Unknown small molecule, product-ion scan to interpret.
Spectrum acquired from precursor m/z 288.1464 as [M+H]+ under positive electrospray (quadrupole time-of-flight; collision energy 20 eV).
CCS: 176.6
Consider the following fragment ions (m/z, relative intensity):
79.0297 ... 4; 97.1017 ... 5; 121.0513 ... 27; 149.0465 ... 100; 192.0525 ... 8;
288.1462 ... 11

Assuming [M+H]+, what neutral mass results? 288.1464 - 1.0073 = 287.1391 Da.
Accurate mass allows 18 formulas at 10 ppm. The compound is C14H17N5O2 (+3.1 ppm, 9 rings plus double bonds).
Formulas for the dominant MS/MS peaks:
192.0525 C7H6N5O2+, loss of C7H12
149.0465 C6H5N4O+, loss of C8H13NO
121.0513 C5H5N4+, loss of C9H13NO2
97.1017 C7H13+, loss of C7H5N5O2
79.0297 C4H3N2+, loss of C10H15N3O2
Give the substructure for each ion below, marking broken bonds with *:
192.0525 *NC(=O)c1nc(-c2cnccn2)no1
149.0465 *c1nc(-c2cnccn2)no1
97.1017 *CC1(C)CCCC1
79.0297 *c1cnccn1
Verdict: CC1(CNC(=O)c2nc(-c3cnccn3)no2)CCCC1 (formula C14H17N5O2).
